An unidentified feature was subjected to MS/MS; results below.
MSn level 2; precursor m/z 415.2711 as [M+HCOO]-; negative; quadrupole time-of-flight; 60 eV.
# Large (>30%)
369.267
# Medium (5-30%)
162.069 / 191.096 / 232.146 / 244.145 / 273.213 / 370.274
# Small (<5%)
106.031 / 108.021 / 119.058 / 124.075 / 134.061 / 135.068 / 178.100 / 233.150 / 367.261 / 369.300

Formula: C22H34N4O
Smiles: O=C(Nc1c[nH]nc1C1CCCN(CC23CCC(CC2)C3)C1)C1CCCC1
